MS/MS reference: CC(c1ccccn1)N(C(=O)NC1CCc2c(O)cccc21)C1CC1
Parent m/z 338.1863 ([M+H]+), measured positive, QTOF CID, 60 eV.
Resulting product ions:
77.0390 4 C6H5+
78.0342 23 C5H4N+
79.0545 4 C6H7+
105.0708 9 C8H9+
106.0660 100 C7H8N+
133.0655 7 C9H9O+
Ion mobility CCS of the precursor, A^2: 184.8
